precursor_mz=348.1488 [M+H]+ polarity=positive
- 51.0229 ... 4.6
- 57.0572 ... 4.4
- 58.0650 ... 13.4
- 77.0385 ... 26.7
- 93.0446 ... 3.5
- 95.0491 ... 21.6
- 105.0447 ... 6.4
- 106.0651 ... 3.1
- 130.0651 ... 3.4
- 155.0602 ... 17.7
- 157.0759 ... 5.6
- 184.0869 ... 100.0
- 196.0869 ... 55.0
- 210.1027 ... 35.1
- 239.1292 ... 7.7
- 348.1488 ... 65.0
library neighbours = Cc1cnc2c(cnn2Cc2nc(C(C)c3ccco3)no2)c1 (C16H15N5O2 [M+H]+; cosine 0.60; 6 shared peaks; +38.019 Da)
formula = C16H21N5O2S
smiles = CN(C)S(=O)(=O)N(C)C1CN(c2ccc(-c3ccccc3)nn2)C1
instrument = Orbitrap ID-X, MSn scans merged into one pseudo-MS2
collision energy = merged NCE 20/40/45/60
